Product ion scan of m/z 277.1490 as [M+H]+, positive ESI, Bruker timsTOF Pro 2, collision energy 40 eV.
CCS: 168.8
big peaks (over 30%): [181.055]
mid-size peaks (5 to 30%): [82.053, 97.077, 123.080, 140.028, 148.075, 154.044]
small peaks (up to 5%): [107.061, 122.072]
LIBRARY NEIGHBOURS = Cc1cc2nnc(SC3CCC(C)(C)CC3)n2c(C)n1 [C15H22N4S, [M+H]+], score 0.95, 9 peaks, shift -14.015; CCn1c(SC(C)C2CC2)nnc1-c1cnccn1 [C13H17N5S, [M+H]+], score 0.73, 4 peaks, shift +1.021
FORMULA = C14H20N4S
FRAGMENTS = 181.055 C7H9N4S+, 148.075 C7H8N4+
NAME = 3-[(2,2-dimethylcyclopentyl)sulfanyl]-5,7-dimethyl-[1,2,4]triazolo[4,3-c]pyrimidine
SMILES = Cc1cc2nnc(SC3CCCC3(C)C)n2c(C)n1
